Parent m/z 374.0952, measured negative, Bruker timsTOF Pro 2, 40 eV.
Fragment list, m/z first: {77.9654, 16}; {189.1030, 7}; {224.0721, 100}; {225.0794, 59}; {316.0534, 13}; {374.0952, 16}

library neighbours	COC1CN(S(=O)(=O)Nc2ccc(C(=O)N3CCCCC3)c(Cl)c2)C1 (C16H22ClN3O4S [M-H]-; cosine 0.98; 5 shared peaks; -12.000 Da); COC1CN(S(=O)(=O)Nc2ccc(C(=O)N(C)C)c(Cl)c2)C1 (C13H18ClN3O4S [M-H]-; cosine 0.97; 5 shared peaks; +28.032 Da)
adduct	[M-H]-
candidate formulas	C15H19ClF5NO2 (+0.1 ppm), C15H22ClN3O4S (+1.4 ppm), C18H19Cl2N5 (+1.9 ppm), C8H18F5N5O4S (+6.7 ppm); 127 CHNOPSFCl formulas within 10 ppm
formula	C15H22ClN3O4S
smiles	CCN(CC)C(=O)c1ccc(NS(=O)(=O)N2CC(OC)C2)cc1Cl
